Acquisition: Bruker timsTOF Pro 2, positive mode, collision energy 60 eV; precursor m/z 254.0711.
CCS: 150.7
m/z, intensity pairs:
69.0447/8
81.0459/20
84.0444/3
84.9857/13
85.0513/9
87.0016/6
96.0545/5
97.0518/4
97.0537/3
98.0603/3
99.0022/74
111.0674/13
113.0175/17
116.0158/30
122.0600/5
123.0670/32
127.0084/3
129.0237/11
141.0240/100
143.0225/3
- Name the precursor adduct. [M+H-NH3]+
- What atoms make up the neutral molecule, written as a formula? C9H14N6O2S
- Canonical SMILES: C=CCn1c(N)nnc1SC(C)C(=O)NC(N)=O
